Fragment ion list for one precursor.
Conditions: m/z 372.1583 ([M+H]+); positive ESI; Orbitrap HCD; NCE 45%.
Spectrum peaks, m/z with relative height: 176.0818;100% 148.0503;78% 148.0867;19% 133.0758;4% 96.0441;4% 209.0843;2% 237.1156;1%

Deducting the [M+H]+ adduct from the precursor gives 372.1583 - 1.0073 = 371.1510 Da.
Of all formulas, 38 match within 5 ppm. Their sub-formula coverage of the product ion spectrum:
C18H22N5O2P -0.2 ppm, 100%
C19H22ClN5O -0.7 ppm, 100%
C17H18FN7O2 +1.1 ppm, 100%
C20H17N7O +4.2 ppm, 100%
Fragments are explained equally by C19H22ClN5O and C20H17N7O; identified formula C19H22ClN5O (-0.7 ppm, RDBE 11).
Interpretation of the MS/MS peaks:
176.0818 C9H10N3O+, loss of C10H13ClN2
148.0867 C8H10N3+, loss of C11H13ClN2O
148.0503 C7H6N3O+, loss of C12H17ClN2
133.0758 C8H9N2+, loss of C11H14ClN3O
Assign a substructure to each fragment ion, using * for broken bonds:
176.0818 *CCCn1nc2ccccn2c1=O
148.0503 *Cn1nc2ccccn2c1=O
The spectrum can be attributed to trazodone, C19H22ClN5O, O=c1n(CCCN2CCN(c3cccc(Cl)c3)CC2)nc2ccccn12.
Assign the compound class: Piperazines
